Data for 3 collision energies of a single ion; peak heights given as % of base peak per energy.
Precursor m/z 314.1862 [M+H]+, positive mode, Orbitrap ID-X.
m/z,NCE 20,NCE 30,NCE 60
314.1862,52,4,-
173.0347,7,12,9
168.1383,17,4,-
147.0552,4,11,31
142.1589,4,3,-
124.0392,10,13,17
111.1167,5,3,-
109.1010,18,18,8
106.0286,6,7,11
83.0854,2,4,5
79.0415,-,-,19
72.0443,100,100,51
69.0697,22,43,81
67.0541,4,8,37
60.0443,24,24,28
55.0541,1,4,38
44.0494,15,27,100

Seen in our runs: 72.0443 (C3H6NO+) tops the low-energy scan, 44.0494 (C2H6N+) tops the high-energy scan.
1. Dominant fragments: 173.0347 C9H5N2O2+, 168.1383 C10H18NO+, 147.0552 C8H7N2O+, 124.0392 C6H6NO2+, 109.1010 C8H13+, 79.0415 C5H5N+, 72.0443 C3H6NO+, 69.0697 C5H9+
2. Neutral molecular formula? C18H23N3O2
3. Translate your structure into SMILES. CN(CCC1CCCCC1)C(=O)c1cc(-c2cccnc2)on1
